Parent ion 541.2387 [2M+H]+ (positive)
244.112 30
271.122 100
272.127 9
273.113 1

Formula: C11H18N4O2S
Fragments: 271.122 C11H19N4O2S+
Instrument: Bruker timsTOF Pro 2
Collision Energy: 20 eV
Ccs: 223.9
